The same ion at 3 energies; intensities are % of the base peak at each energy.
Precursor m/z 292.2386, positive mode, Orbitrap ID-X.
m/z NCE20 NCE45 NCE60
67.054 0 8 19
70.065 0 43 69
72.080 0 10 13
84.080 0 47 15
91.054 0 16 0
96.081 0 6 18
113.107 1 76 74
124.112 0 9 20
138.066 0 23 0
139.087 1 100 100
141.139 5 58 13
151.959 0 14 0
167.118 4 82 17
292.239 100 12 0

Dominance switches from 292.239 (C17H30N3O+) to 139.087 (C7H11N2O+) across the collision energy range.
Adduct	[M+H]+
Fragments	167.118 C9H15N2O+, 141.139 C8H17N2+, 139.087 C7H11N2O+, 138.066 C6H8N3O+, 124.112 C8H14N+, 113.107 C6H13N2+, 96.081 C6H10N+, 91.054 C7H7+
Formula	C17H29N3O
Smiles	O=C(NCC12CCC(CC1)C2)N1CCC(N2CCCC2)C1
